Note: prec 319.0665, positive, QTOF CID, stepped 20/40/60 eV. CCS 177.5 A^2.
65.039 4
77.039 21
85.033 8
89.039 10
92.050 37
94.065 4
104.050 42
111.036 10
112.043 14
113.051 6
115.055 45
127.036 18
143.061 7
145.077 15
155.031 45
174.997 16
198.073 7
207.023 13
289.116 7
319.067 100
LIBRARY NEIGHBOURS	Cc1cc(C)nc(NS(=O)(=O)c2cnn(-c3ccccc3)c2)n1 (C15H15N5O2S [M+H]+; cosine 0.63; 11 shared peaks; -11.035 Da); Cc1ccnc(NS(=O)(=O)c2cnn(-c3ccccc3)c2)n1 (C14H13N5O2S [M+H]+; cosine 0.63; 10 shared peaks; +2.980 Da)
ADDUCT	[M+H]+
NEUTRAL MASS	318.0587
CANDIDATE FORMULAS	C14H11FN4O2S (+1.7 ppm), C10H19FO6S2 (-4.7 ppm), C10H20Cl2N2O3S (+6.5 ppm); 77 CHNOPSFCl formulas within 10 ppm
FORMULA	C14H11FN4O2S
SMILES	O=S(=O)(Nc1ccncc1F)c1cnn(-c2ccccc2)c1
NAME	N-(3-fluoropyridin-4-yl)-1-phenyl-1H-pyrazole-4-sulfonamide
